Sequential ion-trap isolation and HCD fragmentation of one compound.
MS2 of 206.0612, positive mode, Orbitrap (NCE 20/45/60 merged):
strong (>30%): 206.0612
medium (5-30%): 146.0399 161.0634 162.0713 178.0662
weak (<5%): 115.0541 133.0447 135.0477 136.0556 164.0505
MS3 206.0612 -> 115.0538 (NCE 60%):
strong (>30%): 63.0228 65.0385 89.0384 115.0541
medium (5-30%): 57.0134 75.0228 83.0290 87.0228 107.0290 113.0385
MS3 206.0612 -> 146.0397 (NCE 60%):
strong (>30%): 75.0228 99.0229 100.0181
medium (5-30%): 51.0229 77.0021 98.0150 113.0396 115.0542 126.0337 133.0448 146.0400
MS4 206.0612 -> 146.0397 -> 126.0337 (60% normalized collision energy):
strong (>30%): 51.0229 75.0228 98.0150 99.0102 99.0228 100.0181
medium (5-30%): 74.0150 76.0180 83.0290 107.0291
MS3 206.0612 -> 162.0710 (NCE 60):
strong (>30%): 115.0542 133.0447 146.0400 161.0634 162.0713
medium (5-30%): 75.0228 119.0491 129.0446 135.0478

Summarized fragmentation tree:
C11H9FNO2+ -(C2H4O2)-> C9H5FN+ -(FH)-> C9H4N+
C11H9FNO2+ -(CO2)-> C10H9FN+
What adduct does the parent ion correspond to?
[M+H]+
Based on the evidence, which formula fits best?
C11H8FNO2
Which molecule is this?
7-fluoro-2-methylquinoline-4-carboxylic acid
What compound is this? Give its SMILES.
Cc1cc(C(=O)O)c2ccc(F)cc2n1
